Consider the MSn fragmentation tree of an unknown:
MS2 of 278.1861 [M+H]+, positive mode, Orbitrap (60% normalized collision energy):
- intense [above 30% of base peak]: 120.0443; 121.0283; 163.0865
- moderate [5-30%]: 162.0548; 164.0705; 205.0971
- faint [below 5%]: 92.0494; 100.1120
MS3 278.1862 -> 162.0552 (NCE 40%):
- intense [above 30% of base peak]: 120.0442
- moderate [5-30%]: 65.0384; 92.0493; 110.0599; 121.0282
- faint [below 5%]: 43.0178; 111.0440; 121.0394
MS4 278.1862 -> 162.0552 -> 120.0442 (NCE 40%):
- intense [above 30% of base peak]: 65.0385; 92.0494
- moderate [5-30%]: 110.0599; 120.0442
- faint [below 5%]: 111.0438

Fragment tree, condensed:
C15H24N3O2+ -(C6H16N2)-> C9H8NO2+ -(C2H2O)-> C7H6NO+
Formula	C15H23N3O2
Class	Benzene and substituted derivatives / Benzoic acids and derivatives
Smiles	CCN(CC)CCNC(=O)c1ccc(NC(C)=O)cc1
Name	N-Acetylprocainamide
